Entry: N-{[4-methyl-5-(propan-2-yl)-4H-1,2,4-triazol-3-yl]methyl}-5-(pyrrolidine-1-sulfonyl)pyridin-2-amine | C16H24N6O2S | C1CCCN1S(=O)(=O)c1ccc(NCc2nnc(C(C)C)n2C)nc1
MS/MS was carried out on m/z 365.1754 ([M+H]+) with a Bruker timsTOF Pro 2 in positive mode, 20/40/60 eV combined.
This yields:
84.0816/63 94.0660/34 95.0735/30 110.0720/67 111.0796/102 126.1032/383 138.1032/488 153.1141/95 230.1405/124 240.0810/52 246.1356/183 365.1769/999
CCS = 195.1
